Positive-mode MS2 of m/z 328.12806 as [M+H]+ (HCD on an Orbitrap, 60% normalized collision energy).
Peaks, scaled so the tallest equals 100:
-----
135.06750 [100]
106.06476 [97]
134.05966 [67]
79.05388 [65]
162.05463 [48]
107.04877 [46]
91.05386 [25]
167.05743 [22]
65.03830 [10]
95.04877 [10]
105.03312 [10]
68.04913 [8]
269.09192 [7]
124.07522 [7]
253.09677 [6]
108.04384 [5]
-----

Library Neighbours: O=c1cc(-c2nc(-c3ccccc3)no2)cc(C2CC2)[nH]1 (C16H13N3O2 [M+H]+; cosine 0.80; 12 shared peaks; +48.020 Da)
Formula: C17H17N3O4
Fragments: 162.05463 C9H8NO2+; 135.06750 C8H9NO+; 134.05966 C8H8NO+; 107.04877 C7H7O+; 106.06476 C7H8N+; 91.05386 C7H7+; 79.05388 C6H7+; 65.03830 C5H5+
Rdbe: 11
Smiles: NC(=O)COc1ccc(NC(=O)c2cc(C3CC3)[nH]c(=O)c2)cc1
